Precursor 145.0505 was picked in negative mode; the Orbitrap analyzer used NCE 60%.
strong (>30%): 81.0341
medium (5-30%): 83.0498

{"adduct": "[M-H]-", "formula": "C6H10O4", "class": "Lipids and lipid-like molecules > Fatty Acyls > Fatty acids and conjugates", "np_class": "Fatty acids / Fatty Acids and Conjugates", "smiles": "O=C(O)CCCCC(=O)O", "name": "adipic acid"}
